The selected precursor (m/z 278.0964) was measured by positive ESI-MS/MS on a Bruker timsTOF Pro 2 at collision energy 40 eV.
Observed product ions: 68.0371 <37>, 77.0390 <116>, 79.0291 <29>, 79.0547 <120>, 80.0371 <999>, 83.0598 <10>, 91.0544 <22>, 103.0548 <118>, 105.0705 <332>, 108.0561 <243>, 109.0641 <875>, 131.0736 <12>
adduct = [M+H]+
fragments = 108.0561 C5H6N3+; 105.0705 C8H9+; 103.0548 C8H7+; 80.0371 C4H4N2+; 79.0547 C6H7+
diagnostic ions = 91.0544 = benzyl/tropylium; 77.0390 = phenyl
formula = C13H15N3O2S
smiles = CCc1ccccc1S(=O)(=O)N(C)c1cnccn1
name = 2-ethyl-N-methyl-N-(pyrazin-2-yl)benzene-1-sulfonamide
